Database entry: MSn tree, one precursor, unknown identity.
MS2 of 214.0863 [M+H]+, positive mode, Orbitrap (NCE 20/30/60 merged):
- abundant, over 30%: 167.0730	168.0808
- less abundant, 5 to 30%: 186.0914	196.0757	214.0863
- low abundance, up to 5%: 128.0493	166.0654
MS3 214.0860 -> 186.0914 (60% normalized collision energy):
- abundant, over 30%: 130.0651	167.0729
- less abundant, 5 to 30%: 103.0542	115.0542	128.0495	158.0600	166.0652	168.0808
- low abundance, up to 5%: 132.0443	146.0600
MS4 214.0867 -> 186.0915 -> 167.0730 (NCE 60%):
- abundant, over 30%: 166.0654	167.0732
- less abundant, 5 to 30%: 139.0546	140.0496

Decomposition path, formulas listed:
C13H12NO2+ -(CO)-> C12H12NO+ -(H3O)-> C12H9N+
Question: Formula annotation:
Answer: C13H11NO2
Question: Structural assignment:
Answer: O=C(O)c1nc2ccccc2cc1C1CC1
